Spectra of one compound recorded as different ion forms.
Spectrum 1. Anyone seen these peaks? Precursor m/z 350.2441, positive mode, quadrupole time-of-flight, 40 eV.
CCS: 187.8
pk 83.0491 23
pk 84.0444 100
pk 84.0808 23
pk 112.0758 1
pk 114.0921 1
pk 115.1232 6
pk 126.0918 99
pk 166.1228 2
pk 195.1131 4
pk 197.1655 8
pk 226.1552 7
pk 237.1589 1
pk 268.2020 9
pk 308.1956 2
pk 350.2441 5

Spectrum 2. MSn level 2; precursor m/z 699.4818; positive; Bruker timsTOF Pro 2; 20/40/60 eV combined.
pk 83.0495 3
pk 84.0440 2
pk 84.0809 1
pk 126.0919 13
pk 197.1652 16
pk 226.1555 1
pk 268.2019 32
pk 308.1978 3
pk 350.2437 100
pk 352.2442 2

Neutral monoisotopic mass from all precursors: 349.2368 from 350.2441 as [M+H]+, 349.2373 from 699.4818 as [2M+H]+.
Question: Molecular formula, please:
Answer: C19H31N3O3
Question: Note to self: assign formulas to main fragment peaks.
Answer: from the [M+H]+ precursor, 268.2020 C14H26N3O2+; 126.0918 C7H12NO+; 84.0808 C5H10N+; 84.0444 C4H6NO+; 83.0491 C5H7O+
Question: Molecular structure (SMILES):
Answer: CC1CC1C(=O)N(C)C1CCCN(C(=O)C2CCC(=O)N2C(C)C)C1
